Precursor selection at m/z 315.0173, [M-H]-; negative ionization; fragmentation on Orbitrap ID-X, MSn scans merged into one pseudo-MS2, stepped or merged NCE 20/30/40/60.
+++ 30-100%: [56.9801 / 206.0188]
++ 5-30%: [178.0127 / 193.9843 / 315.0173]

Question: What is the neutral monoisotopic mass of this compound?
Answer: 316.0253
Question: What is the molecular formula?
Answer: C14H9FN4S2
Question: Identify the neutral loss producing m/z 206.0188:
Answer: C5H3NS
Question: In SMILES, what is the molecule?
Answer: Fc1ccc(-c2nnc3n2N=C(c2cccs2)CS3)cc1
